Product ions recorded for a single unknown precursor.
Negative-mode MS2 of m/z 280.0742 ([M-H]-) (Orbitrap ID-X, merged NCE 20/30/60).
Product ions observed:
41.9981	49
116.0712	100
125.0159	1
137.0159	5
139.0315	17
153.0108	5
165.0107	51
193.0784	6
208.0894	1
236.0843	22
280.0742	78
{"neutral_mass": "281.0819", "precursor_ion": "C14H15ClNO3-", "fragments": "165.0107 C9H6ClO-, 116.0712 C5H10NO2-, 41.9981 CNO-", "diagnostic_ions": "41.9981 = cyanate", "formula": "C14H16ClNO3", "rdbe": "7", "groups": "carboxylic acid, amide, benzene ring, aryl chloride", "smiles": "CC(C)C(NC(=O)C1Cc2ccc(Cl)cc21)C(=O)O"}
